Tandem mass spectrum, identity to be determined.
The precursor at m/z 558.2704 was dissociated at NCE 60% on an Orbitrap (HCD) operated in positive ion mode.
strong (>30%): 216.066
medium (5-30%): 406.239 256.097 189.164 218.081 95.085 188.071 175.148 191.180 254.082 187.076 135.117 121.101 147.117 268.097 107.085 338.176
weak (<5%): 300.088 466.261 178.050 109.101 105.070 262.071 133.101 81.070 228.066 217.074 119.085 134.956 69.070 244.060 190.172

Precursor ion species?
[M+H]+
Molecular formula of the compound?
C30H39NO9
Structure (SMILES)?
CC(=O)OC1CCC2(C)C(CCC(C)C23Cc2c(O)cc4c(c2O3)CN(C(CCC(=O)O)C(=O)O)C4=O)C1(C)C
